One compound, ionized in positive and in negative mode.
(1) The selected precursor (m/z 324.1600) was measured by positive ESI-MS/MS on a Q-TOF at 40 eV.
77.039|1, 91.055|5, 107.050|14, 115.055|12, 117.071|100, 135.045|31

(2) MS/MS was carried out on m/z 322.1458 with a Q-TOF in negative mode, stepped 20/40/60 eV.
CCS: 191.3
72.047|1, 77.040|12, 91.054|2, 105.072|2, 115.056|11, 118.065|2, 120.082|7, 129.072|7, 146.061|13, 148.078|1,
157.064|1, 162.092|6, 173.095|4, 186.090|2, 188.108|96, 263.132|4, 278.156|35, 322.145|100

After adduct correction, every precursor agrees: 323.1527 from 324.1600 as [M+H]+, 323.1531 from 322.1458 as [M-H]-.
Formula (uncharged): C20H21NO3. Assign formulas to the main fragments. from the [M+H]+ precursor, 135.045 C8H7O2+, 117.071 C9H9+, 115.055 C9H7+, 107.050 C7H7O+, 91.055 C7H7+. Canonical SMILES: CN(Cc1ccc(C(=O)O)cc1)C(=O)CC1CCc2ccccc21. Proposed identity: 4-{[2-(2,3-dihydro-1H-inden-1-yl)-N-methylacetamido]methyl}benzoic acid.
